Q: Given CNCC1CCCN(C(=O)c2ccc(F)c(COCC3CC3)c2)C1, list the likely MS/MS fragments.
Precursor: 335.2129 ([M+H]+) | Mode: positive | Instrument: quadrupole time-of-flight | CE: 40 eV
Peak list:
m/z	109.046	137.040	153.035	207.082	220.114
Height	18	100	12	70	2
